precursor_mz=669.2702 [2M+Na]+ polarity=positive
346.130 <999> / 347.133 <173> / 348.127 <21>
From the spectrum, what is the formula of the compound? C16H22ClN3O2
Which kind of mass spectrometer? Bruker timsTOF Pro 2
Collision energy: 20/40/60 eV combined
Collision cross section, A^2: 254.3
